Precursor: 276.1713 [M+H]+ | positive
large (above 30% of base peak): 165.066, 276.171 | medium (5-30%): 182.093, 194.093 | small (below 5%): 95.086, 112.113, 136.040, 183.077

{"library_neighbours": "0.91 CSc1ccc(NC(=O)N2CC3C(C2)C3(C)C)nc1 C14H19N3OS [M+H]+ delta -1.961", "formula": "C15H21N3O2", "smiles": "C=CC1CCN(C(=O)c2c(C)c(C)nn(C)c2=O)CC1", "instrument": "Bruker timsTOF Pro 2", "collision_energy": "20 eV", "ccs": "162.8"}
